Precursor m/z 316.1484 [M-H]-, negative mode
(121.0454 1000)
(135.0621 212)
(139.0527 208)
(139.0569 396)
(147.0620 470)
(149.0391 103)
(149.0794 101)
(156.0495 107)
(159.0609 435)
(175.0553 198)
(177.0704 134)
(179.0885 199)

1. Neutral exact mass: 317.1540
2. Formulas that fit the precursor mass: C11H22F3N3O4 (-1.8 ppm), C10H20FN9S (+3.3 ppm), C17H20FN3O2 (+5.4 ppm), C22H20FN (-7.3 ppm), C13H23N3O6 (-9.5 ppm); 31 CHNOPSFCl formulas within 10 ppm
3. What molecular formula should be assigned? C17H20FN3O2
4. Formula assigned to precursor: C17H19FN3O2-
5. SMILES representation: n1(CC)cc(NC(=O)C2(c3cccc(F)c3)CCOCC2)cn1
6. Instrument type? Bruker timsTOF Pro 2
7. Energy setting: 60 eV
8. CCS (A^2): 188.2
